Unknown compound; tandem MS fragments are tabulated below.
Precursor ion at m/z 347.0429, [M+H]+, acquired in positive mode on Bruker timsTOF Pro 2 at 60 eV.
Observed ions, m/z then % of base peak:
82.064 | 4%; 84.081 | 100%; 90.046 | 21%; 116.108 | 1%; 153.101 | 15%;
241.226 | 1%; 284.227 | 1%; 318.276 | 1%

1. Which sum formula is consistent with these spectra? C13H19BrN2O2S
2. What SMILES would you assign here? CN(C1CCNCC1)S(=O)(=O)c1ccc(Br)c(C)c1
